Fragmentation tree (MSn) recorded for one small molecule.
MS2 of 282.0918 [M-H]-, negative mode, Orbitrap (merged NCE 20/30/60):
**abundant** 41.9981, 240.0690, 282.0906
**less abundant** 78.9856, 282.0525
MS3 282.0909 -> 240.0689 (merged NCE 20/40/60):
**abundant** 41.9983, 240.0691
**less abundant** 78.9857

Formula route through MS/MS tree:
C12H16N3O3S- -(CH2N2)-> C11H14NO3S-
From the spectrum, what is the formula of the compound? C12H17N3O3S
What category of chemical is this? Monoterpenoids
Structure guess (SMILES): CC(C)c1ccc(C(=O)N=C(N)N)cc1S(C)(=O)=O
